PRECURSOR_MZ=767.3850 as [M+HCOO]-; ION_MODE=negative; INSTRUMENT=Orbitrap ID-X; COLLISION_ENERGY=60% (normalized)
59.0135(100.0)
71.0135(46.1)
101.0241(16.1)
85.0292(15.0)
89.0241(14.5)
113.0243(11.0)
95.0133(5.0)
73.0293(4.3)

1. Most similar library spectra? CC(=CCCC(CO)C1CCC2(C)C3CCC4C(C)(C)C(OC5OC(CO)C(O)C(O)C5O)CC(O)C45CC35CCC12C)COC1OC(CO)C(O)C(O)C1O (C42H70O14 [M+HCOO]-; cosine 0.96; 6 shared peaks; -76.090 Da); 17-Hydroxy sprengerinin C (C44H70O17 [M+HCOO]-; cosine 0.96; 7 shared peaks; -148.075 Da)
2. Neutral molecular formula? C38H58O13
3. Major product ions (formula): 113.0243 C5H5O3-, 101.0241 C4H5O3-, 95.0133 C5H3O2-, 89.0241 C3H5O3-, 85.0292 C4H5O2-, 73.0293 C3H5O2-, 71.0135 C3H3O2-, 59.0135 C2H3O2-
4. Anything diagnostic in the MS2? 113.0243 = hexuronic-acid or hexose ring fragment; 59.0135 = acetate or sugar cross-ring ion
5. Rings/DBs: 10
6. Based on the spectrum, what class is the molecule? Prenol lipids / Triterpenoids
7. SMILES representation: CC(=O)OC1C(O)CC2(C)C(CCC3(C)C2CC=C2C4C5(CCC(COC6OC(CO)C(O)C(O)C6O)(OC5=O)C4(C)O)C(O)CC23C)C1(C)C
